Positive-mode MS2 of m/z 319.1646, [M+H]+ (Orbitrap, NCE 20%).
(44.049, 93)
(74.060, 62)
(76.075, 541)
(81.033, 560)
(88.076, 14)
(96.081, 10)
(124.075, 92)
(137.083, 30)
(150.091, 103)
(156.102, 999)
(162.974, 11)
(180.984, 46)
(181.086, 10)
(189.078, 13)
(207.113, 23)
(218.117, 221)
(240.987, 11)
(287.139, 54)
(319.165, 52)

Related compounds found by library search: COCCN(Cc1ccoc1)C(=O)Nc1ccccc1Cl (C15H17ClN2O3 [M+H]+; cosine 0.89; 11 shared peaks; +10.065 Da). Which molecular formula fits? C17H22N2O4. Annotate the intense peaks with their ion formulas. 156.102 C8H14NO2+, 124.075 C7H10NO+, 81.033 C5H5O+, 76.075 C3H10NO+, 44.049 C2H6N+. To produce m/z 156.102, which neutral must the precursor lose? C9H9NO2. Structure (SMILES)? CCOc1ccc(NC(=O)N(CCOC)Cc2ccoc2)cc1.
